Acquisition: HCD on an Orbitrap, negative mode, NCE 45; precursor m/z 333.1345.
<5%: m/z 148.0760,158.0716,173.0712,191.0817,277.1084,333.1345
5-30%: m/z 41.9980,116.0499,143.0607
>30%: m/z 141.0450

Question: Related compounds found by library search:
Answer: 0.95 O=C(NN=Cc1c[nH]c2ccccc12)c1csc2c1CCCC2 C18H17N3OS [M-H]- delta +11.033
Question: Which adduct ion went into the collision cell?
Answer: [M-H]-
Question: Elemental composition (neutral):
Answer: C19H18N4O2
Question: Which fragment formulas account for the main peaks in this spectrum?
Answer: 148.0760 C9H10NO-, 143.0607 C9H7N2-, 141.0450 C9H5N2-, 116.0499 C8H6N-, 41.9980 CNO-
Question: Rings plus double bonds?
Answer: 13
Question: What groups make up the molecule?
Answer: amide, benzene ring, indole
Question: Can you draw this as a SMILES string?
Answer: CCC(=O)Nc1ccc(C(=O)NN=Cc2c[nH]c3ccccc23)cc1
